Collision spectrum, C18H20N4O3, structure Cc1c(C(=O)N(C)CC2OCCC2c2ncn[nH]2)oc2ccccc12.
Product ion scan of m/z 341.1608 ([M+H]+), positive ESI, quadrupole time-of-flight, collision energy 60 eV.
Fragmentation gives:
big peaks (> 30 %): 159.0444 [C10H7O2+]	103.0544 [C8H7+]
mid-size peaks (5–30 %): 77.0386 [C6H5+]	122.0716 [C6H8N3+]	110.0716 [C5H8N3+]	131.0492 [C9H7O+]	115.0548 [C9H7+]	124.0875 [C6H10N3+]	152.0825 [C7H10N3O+]
small peaks (≤ 5 %): 107.0481	102.0465 [C8H6+]	82.0400 [C3H4N3+]	95.0611 [C5H7N2+]	108.0563 [C5H6N3+]	80.0501 [C5H6N+]	134.0718 [C7H8N3+]
CCS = 182.2
